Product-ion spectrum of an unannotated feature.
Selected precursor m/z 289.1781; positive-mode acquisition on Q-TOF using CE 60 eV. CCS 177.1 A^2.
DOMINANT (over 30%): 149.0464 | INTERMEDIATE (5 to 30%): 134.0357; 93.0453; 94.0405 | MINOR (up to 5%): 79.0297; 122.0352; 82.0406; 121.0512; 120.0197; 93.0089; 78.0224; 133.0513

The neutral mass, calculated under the [M+H]+ assumption, is 289.1781 - 1.0073 = 288.1708 Da.
Accurate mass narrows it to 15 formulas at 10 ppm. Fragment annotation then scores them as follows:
C11H21FN6O2 -0.6 ppm, 94%
C14H20N6O +3.3 ppm, 100%
C13H24N2O5 +8.0 ppm, 72%
The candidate C14H20N6O wins on explained fragment intensity; error +3.3 ppm, RDBE 8.
Going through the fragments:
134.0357 C6H4N3O+, loss of C8H17N3
122.0352 C5H4N3O+, loss of C9H17N3
94.0405 C4H4N3+, loss of C10H17N3O
93.0453 C5H5N2+, loss of C9H16N4O
79.0297 C4H3N2+, loss of C10H18N4O
The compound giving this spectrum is rac-1-methyl-N-[(1R,2R)-2-(2-methylpropyl)cyclopropyl]-5-(4H-1,2,4-triazol-4-yl)-1H-pyrazole-4-carboxamide, C14H20N6O, SMILES CC(C)CC1CC1NC(=O)c1cnn(C)c1-n1cnnc1.
